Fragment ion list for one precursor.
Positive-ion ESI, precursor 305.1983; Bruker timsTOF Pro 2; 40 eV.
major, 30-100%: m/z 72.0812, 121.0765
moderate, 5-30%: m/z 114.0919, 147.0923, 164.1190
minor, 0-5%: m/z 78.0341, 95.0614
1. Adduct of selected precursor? [M+H]+
2. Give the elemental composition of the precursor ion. C16H25N4O2+
3. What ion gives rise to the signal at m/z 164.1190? C9H14N3+
4. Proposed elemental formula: C16H24N4O2
5. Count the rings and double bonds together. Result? 7
6. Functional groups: amide; aniline nitrogen; pyridine; piperazine
7. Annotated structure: CC(=O)NC(C(=O)N1CCN(c2ccccn2)CC1)C(C)C
8. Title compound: N-{3-methyl-1-oxo-1-[4-(pyridin-2-yl)piperazin-1-yl]butan-2-yl}acetamide
